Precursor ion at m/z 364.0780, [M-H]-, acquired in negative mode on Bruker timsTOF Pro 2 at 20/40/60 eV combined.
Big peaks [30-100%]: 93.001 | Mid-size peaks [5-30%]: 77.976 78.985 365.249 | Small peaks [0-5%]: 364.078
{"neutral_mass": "365.0852", "formula": "C18H20ClNO3S", "smiles": "O=C(CS(=O)(=O)CCCc1ccccc1)NCc1ccc(Cl)cc1", "name": "N-[(4-chlorophenyl)methyl]-2-(3-phenylpropanesulfonyl)acetamide"}
